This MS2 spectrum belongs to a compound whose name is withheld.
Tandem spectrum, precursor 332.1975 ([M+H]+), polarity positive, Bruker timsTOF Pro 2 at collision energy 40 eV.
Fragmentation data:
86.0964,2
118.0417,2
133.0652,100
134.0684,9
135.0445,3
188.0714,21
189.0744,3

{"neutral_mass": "331.1896", "precursor_ion": "C18H26N3O3+", "fragments": "188.0714 C11H10NO2+", "formula": "C18H25N3O3", "rdbe": "8", "groups": "amide; methoxy; tertiary amine; benzene ring", "smiles": "CCN(CC)C(=O)CN(C)Cc1ncc(-c2ccc(OC)cc2)o1"}
